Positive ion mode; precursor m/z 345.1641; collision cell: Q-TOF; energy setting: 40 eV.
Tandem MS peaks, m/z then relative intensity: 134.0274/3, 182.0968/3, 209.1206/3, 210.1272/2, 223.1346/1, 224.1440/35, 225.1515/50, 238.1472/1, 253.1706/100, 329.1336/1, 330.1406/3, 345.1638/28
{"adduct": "[M+H]+", "fragments": "253.1706 C17H21N2+; 225.1515 C16H19N+; 224.1440 C16H18N+", "formula": "C19H24N2O2S", "groups": "sulfonamide; benzene ring; pyridine", "smiles": "CC(C)(C)c1cccc(-c2cccc(CN3CCCS3(=O)=O)c2)n1"}
